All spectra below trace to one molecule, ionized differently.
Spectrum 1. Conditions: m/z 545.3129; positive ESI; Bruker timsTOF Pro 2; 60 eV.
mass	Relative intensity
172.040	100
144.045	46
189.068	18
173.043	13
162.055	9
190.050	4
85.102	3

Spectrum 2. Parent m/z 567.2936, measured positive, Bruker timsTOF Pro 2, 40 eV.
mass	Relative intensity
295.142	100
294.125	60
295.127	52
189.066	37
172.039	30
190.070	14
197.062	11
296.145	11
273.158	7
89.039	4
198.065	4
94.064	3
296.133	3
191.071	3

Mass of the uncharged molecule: 272.1528 from 545.3129 as [2M+H]+; 272.1522 from 567.2936 as [2M+Na]+.
1. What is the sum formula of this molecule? C16H20N2O2
2. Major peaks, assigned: from the [2M+Na]+ precursor, 295.142 C16H20N2NaO2+, 189.066 C10H9N2O2+, 172.039 C10H6NO2+
3. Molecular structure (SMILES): CCC(C)(CC)NC(=O)c1cc2ccccc2c(=O)[nH]1
